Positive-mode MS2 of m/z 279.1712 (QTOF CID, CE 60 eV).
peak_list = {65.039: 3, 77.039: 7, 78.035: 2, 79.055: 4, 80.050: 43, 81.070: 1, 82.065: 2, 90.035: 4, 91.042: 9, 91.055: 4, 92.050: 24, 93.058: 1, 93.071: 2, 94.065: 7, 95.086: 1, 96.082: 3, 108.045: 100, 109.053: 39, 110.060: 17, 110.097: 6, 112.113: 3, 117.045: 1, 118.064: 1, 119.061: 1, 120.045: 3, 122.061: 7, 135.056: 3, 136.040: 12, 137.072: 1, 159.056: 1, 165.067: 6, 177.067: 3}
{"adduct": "[M+H]+", "formula": "C15H22N2O3", "smiles": "c1c(C(=O)N2CCCCC(COC)C2)cc(O)nc1C"}
